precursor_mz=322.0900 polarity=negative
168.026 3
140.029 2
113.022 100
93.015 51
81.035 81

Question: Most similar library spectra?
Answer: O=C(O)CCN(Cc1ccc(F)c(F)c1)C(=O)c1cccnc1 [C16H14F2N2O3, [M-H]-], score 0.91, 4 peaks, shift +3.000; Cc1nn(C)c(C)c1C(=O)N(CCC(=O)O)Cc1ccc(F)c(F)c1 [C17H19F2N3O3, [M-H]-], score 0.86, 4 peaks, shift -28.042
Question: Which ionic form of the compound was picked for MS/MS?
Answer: [M-H]-
Question: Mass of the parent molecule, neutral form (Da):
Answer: 323.0969
Question: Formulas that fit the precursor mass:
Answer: C16H15F2NO4 (+1.1 ppm), C7H14F5N7S (+6.6 ppm), C14H23ClFNS2 (+8.8 ppm); 58 CHNOPSFCl formulas within 10 ppm
Question: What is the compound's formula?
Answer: C16H15F2NO4
Question: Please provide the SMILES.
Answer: c1oc(C)cc1C(=O)N(CCC(=O)O)Cc1ccc(F)c(F)c1
Question: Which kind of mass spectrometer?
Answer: Bruker timsTOF Pro 2
Question: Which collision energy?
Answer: 60 eV
Question: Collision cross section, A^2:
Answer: 177.4
